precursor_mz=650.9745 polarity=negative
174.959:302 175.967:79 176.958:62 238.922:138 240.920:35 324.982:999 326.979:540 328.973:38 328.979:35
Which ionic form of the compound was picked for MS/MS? [2M-H]-. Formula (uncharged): C10H12Cl2N2O4S. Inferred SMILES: O=S(=O)(Nc1cc(O)c(Cl)cc1Cl)N1CCOCC1. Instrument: Bruker timsTOF Pro 2. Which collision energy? 60 eV. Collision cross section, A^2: 233.7.
